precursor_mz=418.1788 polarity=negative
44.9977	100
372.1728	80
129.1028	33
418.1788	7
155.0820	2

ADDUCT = [M+HCOO]-
FORMULA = C20H24FN3O3
PRECURSOR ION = C21H25FN3O5-
FRAGMENTS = 372.1728 C20H23FN3O3-, 129.1028 C6H13N2O-
GROUPS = amide; urea; benzene ring; aryl fluoride
SMILES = CCCNC(=O)C(C)NC(=O)NCc1cccc(Oc2ccccc2F)c1
INSTRUMENT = Orbitrap ID-X
COLLISION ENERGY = NCE 15%
